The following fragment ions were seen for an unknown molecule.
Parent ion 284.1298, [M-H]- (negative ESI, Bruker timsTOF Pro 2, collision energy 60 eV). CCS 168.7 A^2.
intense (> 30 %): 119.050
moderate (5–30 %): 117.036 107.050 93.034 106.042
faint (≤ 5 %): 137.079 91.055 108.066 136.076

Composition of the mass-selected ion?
C17H18NO3-
For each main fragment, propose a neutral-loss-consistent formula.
119.050 C8H7O-, 117.036 C8H5O-, 107.050 C7H7O-, 106.042 C7H6O-, 93.034 C6H5O-
Precursor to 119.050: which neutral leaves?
C9H11NO2
Based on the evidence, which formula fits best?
C17H19NO3
In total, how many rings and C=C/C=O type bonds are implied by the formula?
9
Deduced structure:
COC(C(=O)NCCc1ccccc1O)c1ccccc1
